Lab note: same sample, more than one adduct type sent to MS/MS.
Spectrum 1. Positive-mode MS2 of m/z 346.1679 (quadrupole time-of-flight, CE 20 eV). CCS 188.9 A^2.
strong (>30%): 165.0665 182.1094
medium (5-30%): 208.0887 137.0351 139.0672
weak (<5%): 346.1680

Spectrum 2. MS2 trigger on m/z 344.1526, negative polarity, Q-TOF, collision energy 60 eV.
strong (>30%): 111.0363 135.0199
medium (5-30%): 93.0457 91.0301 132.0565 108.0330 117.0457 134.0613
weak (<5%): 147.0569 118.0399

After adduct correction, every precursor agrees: 345.1606 from 346.1679 as [M+H]+; 345.1599 from 344.1526 as [M-H]-.
{"formula": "C17H20FN5O2", "fragments": "from the [M+H]+ precursor, 208.0887 C10H11FN3O+, 182.1094 C9H13FN3+, 165.0665 C8H9N2O2+, 139.0672 C7H8FN2+, 137.0351 C6H5N2O2+", "smiles": "CCOc1ccc(NC(=O)N2CCN(c3ncccc3F)CC2)cn1"}
